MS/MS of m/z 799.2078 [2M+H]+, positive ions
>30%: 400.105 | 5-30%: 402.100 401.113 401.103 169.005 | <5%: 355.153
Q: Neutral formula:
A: C20H18ClN3O4
Q: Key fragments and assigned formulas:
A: 169.005 C8H6ClO2+
Q: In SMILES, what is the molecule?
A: n1oc(C2COCCN2C(=O)c2ccc(OC)c(Cl)c2)nc1-c1ccccc1
Q: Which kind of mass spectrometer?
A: Bruker timsTOF Pro 2
Q: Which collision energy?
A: 20 eV
Q: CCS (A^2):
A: 262.4
